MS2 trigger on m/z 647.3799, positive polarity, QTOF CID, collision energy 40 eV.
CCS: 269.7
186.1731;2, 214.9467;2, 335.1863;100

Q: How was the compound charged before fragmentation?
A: [2M+Na]+
Q: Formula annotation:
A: C18H24N4O
Q: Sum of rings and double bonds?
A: 9
